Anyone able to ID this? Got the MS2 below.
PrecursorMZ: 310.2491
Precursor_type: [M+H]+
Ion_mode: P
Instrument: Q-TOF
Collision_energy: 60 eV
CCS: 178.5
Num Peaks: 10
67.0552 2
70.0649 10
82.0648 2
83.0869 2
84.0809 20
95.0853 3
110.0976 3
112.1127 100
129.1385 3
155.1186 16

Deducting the [M+H]+ adduct from the precursor gives 310.2491 - 1.0073 = 309.2418 Da.
7 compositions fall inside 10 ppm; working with C17H31N3O2 (+0.6 ppm; RDBE 4).
Explaining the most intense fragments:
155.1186 C8H15N2O+, loss of C9H17NO
112.1127 C7H14N+, loss of C10H18N2O2
110.0976 C7H12N+, loss of C10H20N2O2
95.0853 C7H11+, loss of C10H21N3O2
84.0809 C5H10N+, loss of C12H22N2O2; tetrahydropyridinium (piperidine type)
70.0649 C4H8N+, loss of C13H24N2O2
We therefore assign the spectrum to CC(NC(=O)NC(C)(C)C)C1CCCN(C(=O)C2CCC2)C1, a compound of formula C17H31N3O2.
